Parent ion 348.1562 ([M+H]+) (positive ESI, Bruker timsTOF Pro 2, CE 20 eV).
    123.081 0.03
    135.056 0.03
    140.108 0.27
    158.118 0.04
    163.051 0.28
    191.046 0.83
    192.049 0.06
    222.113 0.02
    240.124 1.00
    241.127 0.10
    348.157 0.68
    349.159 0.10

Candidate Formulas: C11H27Cl2N5O3 (-0.5 ppm), C16H27FNO2PS (+1.5 ppm), C17H21N3O5 (+2.3 ppm), C13H27ClFNO6 (-6.3 ppm), C15H20F3N3O3 (+9.4 ppm); 60 CHNOPSFCl formulas within 10 ppm
Formula: C17H21N3O5
Smiles: C1(CCC(=O)O)CCCN(C(=O)CCc2nc(-c3ccoc3)no2)C1
Name: 3-(1-{3-[3-(furan-3-yl)-1,2,4-oxadiazol-5-yl]propanoyl}piperidin-3-yl)propanoic acid
